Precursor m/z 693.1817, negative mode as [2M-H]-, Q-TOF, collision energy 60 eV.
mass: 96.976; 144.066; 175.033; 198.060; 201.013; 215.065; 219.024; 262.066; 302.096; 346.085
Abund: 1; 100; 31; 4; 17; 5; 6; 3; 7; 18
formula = C16H17N3O4S
fragments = 201.013 C10H5N2OS-; 175.033 C9H7N2S-; 144.066 C6H10NO3-
smiles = O=C(O)CC1CN(C(=O)Cc2csc(-c3cccnc3)n2)CCO1
